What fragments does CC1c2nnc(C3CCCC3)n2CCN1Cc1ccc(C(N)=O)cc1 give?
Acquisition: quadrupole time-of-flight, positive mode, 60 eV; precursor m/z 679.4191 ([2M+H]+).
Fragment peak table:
above 30% of base peak	340.215 [C19H26N5O+]
5-30%	134.061 [C8H8NO+] 203.118 [C12H15N2O+]
CCS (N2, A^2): 252.4
